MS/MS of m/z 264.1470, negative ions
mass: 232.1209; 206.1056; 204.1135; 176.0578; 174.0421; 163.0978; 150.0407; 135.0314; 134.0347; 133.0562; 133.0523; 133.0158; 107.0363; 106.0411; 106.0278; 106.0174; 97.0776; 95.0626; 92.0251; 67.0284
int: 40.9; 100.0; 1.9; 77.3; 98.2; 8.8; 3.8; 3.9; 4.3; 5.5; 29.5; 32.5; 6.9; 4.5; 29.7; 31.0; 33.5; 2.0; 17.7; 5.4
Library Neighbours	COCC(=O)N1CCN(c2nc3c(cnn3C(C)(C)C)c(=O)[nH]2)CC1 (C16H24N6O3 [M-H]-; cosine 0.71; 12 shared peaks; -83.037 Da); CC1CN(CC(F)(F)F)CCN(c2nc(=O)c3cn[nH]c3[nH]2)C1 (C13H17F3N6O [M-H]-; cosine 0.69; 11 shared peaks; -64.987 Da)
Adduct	[M-H]-
Formula	C12H19N5O2
Fragments	232.1209 C11H14N5O-; 206.1056 C9H12N5O-; 176.0578 C7H6N5O-; 174.0421 C7H4N5O-; 150.0407 C5H4N5O-; 135.0314 C5H3N4O-; 133.0158 C5HN4O-; 107.0363 C4H3N4-
Smiles	c1n[nH]c2[nH]c(N(CCOC)CC(C)C)nc(=O)c12
Name	6-[(2-methoxyethyl)(2-methylpropyl)amino]-1H,4H,7H-pyrazolo[3,4-d]pyrimidin-4-one
Instrument	Bruker timsTOF Pro 2
Collision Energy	40 eV
Ccs	166.1
